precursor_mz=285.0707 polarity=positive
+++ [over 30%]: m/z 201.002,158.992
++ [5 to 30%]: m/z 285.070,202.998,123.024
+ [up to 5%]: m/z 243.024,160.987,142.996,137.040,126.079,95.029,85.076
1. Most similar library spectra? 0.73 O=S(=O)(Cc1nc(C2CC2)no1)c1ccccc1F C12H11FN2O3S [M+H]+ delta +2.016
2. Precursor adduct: [M+H]+
3. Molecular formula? C12H13FN2O3S
4. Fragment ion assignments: 158.992 C6H4FO2S+; 126.079 C6H10N2O+; 85.076 C4H9N2+
5. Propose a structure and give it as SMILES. CC(C)c1noc(CS(=O)(=O)c2ccccc2F)n1
6. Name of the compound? 5-[(2-fluorobenzenesulfonyl)methyl]-3-(propan-2-yl)-1,2,4-oxadiazole
7. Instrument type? Bruker timsTOF Pro 2
8. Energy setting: 20 eV
9. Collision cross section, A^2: 157.2
